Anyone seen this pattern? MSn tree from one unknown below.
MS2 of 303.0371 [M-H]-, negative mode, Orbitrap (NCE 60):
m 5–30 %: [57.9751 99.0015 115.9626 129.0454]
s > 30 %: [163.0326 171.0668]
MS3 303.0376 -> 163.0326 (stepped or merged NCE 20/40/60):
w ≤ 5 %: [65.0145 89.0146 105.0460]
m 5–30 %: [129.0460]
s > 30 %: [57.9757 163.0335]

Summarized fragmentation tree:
C13H11N4OS2- -(C5H4N2OS)-> C8H7N2S-
formula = C13H12N4OS2
smiles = Cc1cc(C)c(C#N)c(SCC(=O)Nc2nccs2)n1
